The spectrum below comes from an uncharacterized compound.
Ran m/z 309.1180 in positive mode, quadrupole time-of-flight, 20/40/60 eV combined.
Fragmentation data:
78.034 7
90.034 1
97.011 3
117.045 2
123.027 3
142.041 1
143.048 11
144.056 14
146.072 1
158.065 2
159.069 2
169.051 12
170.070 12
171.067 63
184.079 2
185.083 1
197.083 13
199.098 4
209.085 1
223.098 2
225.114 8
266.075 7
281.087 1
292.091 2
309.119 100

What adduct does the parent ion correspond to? [M+H]+. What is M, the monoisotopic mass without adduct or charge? 308.1096. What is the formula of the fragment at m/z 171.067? C9H7N4+. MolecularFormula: C17H16N4S. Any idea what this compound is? 2-[4-(thiophen-3-yl)piperidin-1-yl]imidazo[1,2-a]pyridine-3-carbonitrile. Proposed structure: N#Cc1c(N2CCC(c3ccsc3)CC2)nc2ccccn12.
